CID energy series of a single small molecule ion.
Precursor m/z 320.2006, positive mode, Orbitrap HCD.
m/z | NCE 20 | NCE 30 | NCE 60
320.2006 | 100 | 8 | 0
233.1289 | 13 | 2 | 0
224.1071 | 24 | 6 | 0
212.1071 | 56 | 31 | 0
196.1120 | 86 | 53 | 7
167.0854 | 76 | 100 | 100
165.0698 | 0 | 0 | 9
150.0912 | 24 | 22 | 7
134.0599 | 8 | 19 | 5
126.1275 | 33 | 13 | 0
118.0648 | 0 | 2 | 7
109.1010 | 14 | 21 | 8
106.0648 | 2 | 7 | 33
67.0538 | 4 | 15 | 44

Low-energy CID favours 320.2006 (C22H26NO+), whereas high-energy CID favours 167.0854 (C13H11+).
{"adduct": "[M+H]+", "fragments": "224.1071 C15H14NO+; 212.1071 C14H14NO+; 196.1120 C14H14N+; 167.0854 C13H11+; 150.0912 C9H12NO+; 134.0599 C8H8NO+; 126.1275 C8H16N+; 109.1010 C8H13+", "formula": "C22H25NO", "smiles": "O=C(NCCC1=CCCCC1)C(c1ccccc1)c1ccccc1"}
